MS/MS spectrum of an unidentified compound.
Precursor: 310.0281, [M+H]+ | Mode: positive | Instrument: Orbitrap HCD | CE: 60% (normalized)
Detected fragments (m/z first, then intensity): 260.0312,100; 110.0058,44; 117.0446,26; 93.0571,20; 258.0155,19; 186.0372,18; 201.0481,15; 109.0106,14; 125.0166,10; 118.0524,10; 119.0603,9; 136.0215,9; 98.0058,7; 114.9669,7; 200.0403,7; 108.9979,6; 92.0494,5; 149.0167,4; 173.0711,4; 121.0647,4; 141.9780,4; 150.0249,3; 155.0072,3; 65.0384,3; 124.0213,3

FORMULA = C13H9F2N3S2
SMILES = n1nc(-c2cccs2)n(-c2ccccc2)c1SC(F)F
